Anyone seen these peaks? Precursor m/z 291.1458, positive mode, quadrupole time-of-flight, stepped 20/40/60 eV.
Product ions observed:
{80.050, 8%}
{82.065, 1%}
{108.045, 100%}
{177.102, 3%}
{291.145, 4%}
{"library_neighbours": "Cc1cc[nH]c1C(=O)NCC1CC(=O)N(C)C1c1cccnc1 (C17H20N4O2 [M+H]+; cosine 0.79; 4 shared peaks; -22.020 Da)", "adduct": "[M+H]+", "neutral_mass": "290.1379", "candidate_formulas": "C14H18N4O3 (+2.2 ppm), C13H23ClN2O3 (-4.1 ppm), C10H22F3N2O2P (+4.9 ppm), C8H20F2N4O5 (-5.7 ppm), C14H21ClF2N2 (+8.2 ppm); 18 CHNOPSFCl formulas within 10 ppm", "formula": "C14H18N4O3", "smiles": "Cc1c[nH]cc1C(=O)NC1COCC1Oc1cnn(C)c1"}
